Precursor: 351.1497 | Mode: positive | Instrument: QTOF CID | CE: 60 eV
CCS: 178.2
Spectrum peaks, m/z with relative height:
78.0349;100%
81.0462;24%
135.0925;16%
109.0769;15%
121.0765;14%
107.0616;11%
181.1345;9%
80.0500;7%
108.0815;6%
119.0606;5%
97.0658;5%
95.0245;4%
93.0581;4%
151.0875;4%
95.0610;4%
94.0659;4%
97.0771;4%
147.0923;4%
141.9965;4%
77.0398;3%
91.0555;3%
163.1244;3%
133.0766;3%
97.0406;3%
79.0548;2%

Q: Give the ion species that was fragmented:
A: [M+H]+
Q: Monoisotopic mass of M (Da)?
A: 350.1413
Q: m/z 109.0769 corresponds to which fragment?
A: C6H9N2+
Q: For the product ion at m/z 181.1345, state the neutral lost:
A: C6H6N2O2S
Q: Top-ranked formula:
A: C16H22N4O3S
Q: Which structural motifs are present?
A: sulfonamide, pyridine, pyrazole
Q: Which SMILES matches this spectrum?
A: CCn1nccc1C1OCCCC1CNS(=O)(=O)c1cccnc1
